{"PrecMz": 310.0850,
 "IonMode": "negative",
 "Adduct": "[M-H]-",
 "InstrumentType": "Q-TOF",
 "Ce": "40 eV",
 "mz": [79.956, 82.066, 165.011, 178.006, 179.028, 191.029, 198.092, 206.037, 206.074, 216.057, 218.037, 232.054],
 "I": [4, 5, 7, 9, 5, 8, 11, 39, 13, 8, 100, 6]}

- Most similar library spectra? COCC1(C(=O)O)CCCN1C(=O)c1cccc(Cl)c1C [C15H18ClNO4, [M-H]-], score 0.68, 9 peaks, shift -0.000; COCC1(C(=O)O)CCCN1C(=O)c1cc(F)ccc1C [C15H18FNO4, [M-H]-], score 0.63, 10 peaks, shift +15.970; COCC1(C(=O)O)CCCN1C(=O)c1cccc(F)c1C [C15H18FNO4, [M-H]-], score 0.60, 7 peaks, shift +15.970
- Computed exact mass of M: 311.0924
- State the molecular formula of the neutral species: C15H18ClNO4
- What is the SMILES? COCC1(C(=O)O)CCCN1C(=O)c1cc(Cl)ccc1C
